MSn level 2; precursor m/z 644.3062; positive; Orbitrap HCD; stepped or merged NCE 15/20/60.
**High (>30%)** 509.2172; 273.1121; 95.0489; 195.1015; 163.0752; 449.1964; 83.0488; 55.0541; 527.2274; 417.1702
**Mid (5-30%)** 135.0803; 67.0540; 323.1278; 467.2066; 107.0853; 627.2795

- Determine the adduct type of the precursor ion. [M+NH4]+
- Write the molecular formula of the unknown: C34H42O11
- Candidate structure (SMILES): O=C(OC1C2(O)CC3=C4CC(=O)OC(c5ccoc5)C4(C)CCC3C(C)(C2=O)C(C(OC(C)=O)C(=O)OC)C1(C)C)C(C)=CC
